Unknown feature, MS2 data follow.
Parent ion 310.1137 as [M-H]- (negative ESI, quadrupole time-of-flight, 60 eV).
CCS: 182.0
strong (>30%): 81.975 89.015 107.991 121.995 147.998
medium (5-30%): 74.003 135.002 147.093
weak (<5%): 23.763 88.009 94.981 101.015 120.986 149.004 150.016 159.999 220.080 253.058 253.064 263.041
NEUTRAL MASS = 311.1205
PRECURSOR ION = C16H16N5S-
FORMULA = C16H17N5S
SMILES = c1nc(NCc2ccc(N3CCCC3)nc2)c2ccsc2n1
